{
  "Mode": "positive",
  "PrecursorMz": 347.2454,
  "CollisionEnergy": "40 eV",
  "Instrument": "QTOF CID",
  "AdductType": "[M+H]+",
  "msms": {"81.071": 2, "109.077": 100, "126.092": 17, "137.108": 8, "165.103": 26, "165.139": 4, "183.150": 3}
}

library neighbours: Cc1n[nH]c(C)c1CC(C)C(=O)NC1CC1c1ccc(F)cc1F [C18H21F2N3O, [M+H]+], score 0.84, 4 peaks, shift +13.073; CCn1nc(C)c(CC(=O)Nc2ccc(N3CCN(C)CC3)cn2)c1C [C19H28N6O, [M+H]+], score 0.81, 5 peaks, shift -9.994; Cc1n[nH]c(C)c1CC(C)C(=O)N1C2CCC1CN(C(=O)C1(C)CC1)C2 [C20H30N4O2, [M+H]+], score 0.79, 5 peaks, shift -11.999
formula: C19H30N4O2
fragments: 183.150 C10H19N2O+, 165.139 C10H17N2+, 165.103 C9H13N2O+, 137.108 C8H13N2+, 126.092 C7H12NO+, 109.077 C6H9N2+
smiles: Cc1n[nH]c(C)c1CC(C)C(=O)NC1CCCC(C(=O)NC2CC2)C1
